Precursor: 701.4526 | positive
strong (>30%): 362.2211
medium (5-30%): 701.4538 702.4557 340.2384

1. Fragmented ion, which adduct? [2M+Na]+
2. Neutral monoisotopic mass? 339.2311
3. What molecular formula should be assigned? C21H29N3O
4. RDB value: 9
5. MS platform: Bruker timsTOF Pro 2
6. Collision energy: 20 eV
7. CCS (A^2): 276.9
